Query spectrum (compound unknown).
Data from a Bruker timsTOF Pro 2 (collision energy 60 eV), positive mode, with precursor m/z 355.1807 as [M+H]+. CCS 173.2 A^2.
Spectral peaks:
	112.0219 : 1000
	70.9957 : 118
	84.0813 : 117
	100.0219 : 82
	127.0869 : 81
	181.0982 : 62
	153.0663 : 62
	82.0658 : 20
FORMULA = C16H26N4O3S
GROUPS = amide, methoxy, urea, piperidine, thiazole
NAME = 1-[1-(3-methoxypropanoyl)piperidin-4-yl]-3-methyl-3-[(2-methyl-1,3-thiazol-5-yl)methyl]urea
SMILES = COCCC(=O)N1CCC(NC(=O)N(C)Cc2cnc(C)s2)CC1
